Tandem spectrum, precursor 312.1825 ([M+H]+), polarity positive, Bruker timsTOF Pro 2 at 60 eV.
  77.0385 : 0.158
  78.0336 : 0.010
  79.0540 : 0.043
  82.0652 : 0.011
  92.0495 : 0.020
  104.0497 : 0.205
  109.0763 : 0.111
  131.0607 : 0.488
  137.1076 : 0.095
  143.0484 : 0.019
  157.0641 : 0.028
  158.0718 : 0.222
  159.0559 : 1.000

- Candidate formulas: C17H21N5O (+2.0 ppm), C14H27F2NO2S (+7.0 ppm), C12H27FN3O3P (-7.0 ppm); 21 CHNOPSFCl formulas within 10 ppm
- Composition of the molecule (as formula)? C17H21N5O
- Interpreted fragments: 159.0559 C9H7N2O+, 158.0718 C9H8N3+, 131.0607 C8H7N2+
- Inferred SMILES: Cc1ccn2cc(C(=O)NCCCn3nc(C)cc3C)nc2c1
- State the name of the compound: N-[3-(3,5-dimethyl-1H-pyrazol-1-yl)propyl]-7-methylimidazo[1,2-a]pyridine-2-carboxamide
